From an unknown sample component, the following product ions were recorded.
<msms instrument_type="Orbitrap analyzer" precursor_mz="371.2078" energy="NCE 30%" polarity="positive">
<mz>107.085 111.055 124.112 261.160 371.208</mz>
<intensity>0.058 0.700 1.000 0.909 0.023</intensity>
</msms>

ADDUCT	[M+H]+
NEUTRAL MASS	370.2005
FRAGMENTS	261.160 C15H21N2O2+, 124.112 C8H14N+, 111.055 C5H7N2O+, 107.085 C8H11+
FORMULA	C20H26N4O3
RDBE	10
SMILES	Cc1cnc(OCC23CCCC2CN(C(=O)Cc2c(C)noc2C)C3)nc1
